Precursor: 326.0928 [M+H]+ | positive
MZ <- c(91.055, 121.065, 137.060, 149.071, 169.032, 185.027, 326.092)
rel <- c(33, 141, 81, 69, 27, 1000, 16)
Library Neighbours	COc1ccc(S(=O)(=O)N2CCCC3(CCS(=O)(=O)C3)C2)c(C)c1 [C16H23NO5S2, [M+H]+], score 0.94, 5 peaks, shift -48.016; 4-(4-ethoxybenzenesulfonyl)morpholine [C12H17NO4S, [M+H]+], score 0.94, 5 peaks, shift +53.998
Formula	C12H15N5O4S
Fragments	185.027 C8H9O3S+; 121.065 C8H9O+; 91.055 C7H7+
Smiles	CNC(=O)c1nn[nH]c1NS(=O)(=O)c1ccc(OC)c(C)c1
Instrument	Bruker timsTOF Pro 2
Collision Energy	20 eV
